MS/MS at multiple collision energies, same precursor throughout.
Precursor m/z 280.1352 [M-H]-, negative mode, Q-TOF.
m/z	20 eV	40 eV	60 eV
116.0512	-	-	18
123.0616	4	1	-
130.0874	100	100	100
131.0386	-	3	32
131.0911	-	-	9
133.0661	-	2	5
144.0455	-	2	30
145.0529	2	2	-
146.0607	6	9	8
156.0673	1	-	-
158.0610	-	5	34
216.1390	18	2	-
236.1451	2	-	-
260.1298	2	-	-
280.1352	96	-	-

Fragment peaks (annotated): 216.1390 C14H18NO-, 158.0610 C10H8NO-, 144.0455 C9H6NO-, 130.0874 C6H12NO2-
MolecularFormula: C15H20FNO3
Resolved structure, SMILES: CCC(C)C(NC(=O)C(C)c1ccccc1F)C(=O)O
Name: (2S,3S)-2-[2-(2-fluorophenyl)propanamido]-3-methylpentanoic acid
